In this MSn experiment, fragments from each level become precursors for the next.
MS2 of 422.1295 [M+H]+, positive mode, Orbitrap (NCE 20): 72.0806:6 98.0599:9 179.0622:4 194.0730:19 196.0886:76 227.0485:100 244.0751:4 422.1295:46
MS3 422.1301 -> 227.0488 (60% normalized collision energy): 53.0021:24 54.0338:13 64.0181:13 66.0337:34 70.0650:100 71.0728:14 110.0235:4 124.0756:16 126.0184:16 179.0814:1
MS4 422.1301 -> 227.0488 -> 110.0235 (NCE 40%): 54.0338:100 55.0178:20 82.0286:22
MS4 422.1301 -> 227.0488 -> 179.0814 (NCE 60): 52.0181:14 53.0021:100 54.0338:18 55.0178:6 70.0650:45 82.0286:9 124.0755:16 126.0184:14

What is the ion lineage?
C20H25ClN3O3S+ -(C11H14ClN)-> C9H11N2O3S+ -(OS)-> C9H11N2O2+
formula	C20H24ClN3O3S
smiles	c1c(S(=O)(=O)N2CCCC2Cc2ccccc2Cl)c[nH]c1C(=O)N1CCCC1
